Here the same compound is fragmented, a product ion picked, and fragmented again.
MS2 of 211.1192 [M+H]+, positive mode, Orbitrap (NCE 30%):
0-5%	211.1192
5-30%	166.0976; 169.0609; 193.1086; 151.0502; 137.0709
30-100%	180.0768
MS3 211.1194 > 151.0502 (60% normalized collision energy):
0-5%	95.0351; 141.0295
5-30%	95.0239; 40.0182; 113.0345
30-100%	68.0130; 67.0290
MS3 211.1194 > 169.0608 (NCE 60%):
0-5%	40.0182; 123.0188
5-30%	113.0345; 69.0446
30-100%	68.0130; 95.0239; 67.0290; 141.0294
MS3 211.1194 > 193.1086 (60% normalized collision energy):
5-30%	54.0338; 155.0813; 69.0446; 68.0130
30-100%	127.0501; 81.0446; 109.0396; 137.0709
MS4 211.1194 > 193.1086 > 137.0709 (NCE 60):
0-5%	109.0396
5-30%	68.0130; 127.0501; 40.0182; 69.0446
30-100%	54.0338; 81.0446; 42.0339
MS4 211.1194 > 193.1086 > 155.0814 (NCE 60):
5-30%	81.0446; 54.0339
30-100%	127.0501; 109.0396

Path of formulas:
C9H15N4O2+ -(C2H8N2)-> C7H7N2O2+
C9H15N4O2+ -(H2O)-> C9H13N4O+ -(C2H4N2)-> C7H9N2O+
formula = C9H14N4O2
name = Etimizol
smiles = c1(C(=O)NC)c(C(=O)NC)ncn1CC
